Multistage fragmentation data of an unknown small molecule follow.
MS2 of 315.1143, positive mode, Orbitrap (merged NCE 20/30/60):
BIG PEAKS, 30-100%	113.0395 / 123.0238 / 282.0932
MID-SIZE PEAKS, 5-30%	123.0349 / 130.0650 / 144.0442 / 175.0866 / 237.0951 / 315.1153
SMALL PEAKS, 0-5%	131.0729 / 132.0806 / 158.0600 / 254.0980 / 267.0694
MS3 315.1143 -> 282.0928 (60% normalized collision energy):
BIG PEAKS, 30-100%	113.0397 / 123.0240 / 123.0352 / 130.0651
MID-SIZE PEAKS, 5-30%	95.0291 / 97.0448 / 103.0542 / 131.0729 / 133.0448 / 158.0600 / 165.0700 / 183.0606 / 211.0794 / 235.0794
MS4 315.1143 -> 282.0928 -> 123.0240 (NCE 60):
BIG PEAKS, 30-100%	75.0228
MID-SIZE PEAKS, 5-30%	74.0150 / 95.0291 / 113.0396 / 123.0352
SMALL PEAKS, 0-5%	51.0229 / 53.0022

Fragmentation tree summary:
C17H16FN2O3+ -(H3NO)-> C17H13FNO2+ -(C10H9NO)-> C7H4FO+
Precursor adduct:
[M+H]+
Which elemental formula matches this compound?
C17H15FN2O3
Assigned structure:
Cn1cc(C=CC(=O)c2cccc(F)c2)cc1C=CC(=O)NO
